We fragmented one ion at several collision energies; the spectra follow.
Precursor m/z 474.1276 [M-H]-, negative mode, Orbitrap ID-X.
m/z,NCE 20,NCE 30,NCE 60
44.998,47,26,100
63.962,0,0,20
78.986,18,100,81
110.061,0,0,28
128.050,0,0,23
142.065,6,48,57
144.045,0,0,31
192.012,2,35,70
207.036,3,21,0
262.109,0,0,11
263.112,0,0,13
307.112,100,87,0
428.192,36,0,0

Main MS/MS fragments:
307.112 C15H19N2O3S-, 192.012 C9H6NO2S-, 78.986 CH3O2S-, 63.962 O2S-
Write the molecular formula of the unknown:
C23H26ClN3O4S
Give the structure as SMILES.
c1ccc2c(S(=O)(=O)CC(=O)NCc3ccccc3Cl)cn(CC(=O)N(CC)CC)c2c1
